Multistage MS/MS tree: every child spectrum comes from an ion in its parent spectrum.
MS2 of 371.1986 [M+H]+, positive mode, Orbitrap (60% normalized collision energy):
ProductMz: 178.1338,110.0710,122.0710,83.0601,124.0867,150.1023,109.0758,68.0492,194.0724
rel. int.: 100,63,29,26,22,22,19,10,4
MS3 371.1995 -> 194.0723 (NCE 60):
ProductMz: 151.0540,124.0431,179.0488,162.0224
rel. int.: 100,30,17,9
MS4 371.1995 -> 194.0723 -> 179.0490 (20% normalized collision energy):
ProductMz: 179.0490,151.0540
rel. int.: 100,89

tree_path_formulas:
C19H24FN6O+ -(C10H15N3)-> C9H9FN3O+ -(CH3)-> C8H6FN3O+
Top-ranked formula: C19H23FN6O
Output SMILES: COc1ccc2c(NC3CCCN(c4cc(C)nn4C)C3)ncnc2c1F
